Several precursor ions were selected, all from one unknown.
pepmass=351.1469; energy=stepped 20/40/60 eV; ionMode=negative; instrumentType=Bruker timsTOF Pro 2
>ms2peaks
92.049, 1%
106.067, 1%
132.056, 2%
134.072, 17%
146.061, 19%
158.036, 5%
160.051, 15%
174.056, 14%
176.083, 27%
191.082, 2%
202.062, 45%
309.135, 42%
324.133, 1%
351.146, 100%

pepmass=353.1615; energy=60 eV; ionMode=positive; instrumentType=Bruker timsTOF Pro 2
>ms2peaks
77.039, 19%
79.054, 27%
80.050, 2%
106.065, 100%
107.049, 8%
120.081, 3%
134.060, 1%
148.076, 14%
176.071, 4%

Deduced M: 352.1542 from 351.1469 as [M-H]-; 352.1542 from 353.1615 as [M+H]+.
Which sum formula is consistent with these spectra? C19H20N4O3
Label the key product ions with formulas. from the [M+H]+ precursor, 176.071 C10H10NO2+, 148.076 C9H10NO+, 120.081 C8H10N+, 106.065 C7H8N+, 77.039 C6H5+
Propose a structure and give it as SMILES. CC(=O)Nc1ccc(C)c(C(=O)Nc2[nH]nc(-c3ccc(C)o3)c2C)c1
Which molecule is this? 5-acetamido-2-methyl-N-[4-methyl-3-(5-methylfuran-2-yl)-1H-pyrazol-5-yl]benzamide
